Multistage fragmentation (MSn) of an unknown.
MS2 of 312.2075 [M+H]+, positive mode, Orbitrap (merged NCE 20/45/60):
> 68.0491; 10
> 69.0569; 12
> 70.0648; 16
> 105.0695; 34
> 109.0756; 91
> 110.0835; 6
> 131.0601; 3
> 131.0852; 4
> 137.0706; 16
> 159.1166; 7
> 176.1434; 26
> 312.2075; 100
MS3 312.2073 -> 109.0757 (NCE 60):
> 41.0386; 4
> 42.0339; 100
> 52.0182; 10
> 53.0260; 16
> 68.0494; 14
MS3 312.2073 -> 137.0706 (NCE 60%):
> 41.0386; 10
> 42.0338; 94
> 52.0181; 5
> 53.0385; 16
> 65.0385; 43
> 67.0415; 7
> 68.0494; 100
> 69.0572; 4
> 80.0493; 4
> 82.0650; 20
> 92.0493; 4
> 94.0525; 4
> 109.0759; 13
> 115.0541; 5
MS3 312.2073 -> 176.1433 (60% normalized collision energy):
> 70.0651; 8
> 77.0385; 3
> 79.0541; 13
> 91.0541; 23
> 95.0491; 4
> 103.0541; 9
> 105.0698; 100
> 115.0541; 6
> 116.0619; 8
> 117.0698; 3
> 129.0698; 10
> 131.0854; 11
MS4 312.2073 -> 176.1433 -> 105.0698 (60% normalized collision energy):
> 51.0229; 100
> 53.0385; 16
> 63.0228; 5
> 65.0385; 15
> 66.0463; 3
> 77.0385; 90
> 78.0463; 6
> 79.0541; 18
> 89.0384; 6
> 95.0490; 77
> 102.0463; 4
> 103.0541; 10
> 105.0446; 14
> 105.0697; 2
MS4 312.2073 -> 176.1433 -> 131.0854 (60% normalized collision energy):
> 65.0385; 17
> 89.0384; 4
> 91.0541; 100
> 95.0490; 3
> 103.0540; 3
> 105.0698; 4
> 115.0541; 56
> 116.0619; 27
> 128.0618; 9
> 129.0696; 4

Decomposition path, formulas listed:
C19H26N3O+ -(C13H17NO)-> C6H9N2+
C19H26N3O+ -(C12H17N)-> C7H9N2O+
C19H26N3O+ -(C7H8N2O)-> C12H18N+ -(C4H9N)-> C8H9+
C19H26N3O+ -(C7H8N2O)-> C12H18N+ -(C2H7N)-> C10H11+
1. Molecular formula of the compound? C19H25N3O
2. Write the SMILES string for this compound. c1cccc(CC2CCCN2C(=O)Cc2c(C)n[nH]c2C)c1C
